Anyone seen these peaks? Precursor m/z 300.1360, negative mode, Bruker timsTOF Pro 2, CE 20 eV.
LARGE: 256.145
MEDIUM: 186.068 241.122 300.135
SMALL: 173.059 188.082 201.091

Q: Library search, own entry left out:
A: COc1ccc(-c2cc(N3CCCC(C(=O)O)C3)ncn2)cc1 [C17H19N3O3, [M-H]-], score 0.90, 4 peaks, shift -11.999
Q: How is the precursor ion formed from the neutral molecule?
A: [M-H]-
Q: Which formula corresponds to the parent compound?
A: C16H19N3O3
Q: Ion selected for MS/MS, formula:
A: C16H18N3O3-
Q: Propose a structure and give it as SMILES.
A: COc1ccc2nc(N3CC(C)C(C(=O)O)C3)c(C)nc2c1
